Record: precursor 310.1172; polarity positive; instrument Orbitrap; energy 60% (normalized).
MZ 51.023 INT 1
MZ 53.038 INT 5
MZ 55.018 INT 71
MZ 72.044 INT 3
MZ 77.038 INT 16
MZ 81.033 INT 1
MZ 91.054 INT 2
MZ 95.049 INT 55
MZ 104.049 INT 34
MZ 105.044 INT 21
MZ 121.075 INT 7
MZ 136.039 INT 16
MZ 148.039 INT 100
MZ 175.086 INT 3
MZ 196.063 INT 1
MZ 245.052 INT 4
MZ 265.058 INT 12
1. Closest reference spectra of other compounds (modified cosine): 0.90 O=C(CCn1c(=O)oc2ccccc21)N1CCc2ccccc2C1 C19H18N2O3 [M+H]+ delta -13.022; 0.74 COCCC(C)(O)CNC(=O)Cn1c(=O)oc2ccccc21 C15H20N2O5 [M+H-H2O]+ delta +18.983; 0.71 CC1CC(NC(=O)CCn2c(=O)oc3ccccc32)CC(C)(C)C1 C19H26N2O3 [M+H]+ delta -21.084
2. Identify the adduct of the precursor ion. [M+H]+
3. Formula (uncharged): C17H15N3O3
4. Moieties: amide, benzene ring
5. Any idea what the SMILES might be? O=C(CCn1c(=O)oc2ccccc21)NN=Cc1ccccc1
